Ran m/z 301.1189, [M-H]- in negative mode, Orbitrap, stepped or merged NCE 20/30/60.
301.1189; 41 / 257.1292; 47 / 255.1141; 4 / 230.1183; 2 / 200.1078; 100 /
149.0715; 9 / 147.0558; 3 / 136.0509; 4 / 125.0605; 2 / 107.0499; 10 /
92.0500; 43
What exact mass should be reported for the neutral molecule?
302.1267
Formula:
C16H18N2O4
What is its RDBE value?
9
Putative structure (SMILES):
O=C(O)CNC(=O)c1ccc(NC(=O)CC2C=CCC2)cc1
